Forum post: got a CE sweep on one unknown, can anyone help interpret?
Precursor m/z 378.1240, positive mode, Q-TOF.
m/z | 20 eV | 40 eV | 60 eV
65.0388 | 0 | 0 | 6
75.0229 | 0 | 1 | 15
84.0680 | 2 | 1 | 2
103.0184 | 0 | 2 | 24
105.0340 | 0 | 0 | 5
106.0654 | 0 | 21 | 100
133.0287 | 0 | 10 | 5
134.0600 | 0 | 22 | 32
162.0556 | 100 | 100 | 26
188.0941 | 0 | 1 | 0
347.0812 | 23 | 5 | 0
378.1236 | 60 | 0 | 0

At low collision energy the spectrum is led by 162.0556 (C9H8NO2+); at high energy, 106.0654 (C7H8N+) takes over.
{"adduct": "[M+H]+", "fragments": "347.0812 C15H15N4O4S+, 162.0556 C9H8NO2+, 134.0600 C8H8NO+, 133.0287 C8H5O2+, 106.0654 C7H8N+, 103.0184 C7H3O+, 75.0229 C6H3+", "formula": "C16H19N5O4S", "smiles": "CNC(=O)c1cccc(C(=O)N2CCN(S(=O)(=O)c3cc[nH]n3)CC2)c1"}
